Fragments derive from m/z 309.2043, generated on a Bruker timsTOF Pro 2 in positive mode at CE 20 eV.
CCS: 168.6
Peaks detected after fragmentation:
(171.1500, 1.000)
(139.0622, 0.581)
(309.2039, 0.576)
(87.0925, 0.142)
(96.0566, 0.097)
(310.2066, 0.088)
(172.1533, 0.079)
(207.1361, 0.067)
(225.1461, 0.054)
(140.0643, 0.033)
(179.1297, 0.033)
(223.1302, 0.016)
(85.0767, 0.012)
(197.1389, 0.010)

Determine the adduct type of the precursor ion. [M+H]+. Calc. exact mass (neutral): 308.1961. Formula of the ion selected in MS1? C14H25N6O2+. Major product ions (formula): 207.1361 C9H15N6+, 171.1500 C9H19N2O+, 139.0622 C5H7N4O+, 96.0566 C4H6N3+, 87.0925 C4H11N2+. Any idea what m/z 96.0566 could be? C4H6N3+. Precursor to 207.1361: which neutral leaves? C5H10O2. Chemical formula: C14H24N6O2. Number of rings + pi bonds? 6. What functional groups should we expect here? amide; urea; piperazine. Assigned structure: Cn1cnc(CNC(=O)N2CCN(C(=O)C(C)(C)C)CC2)n1.
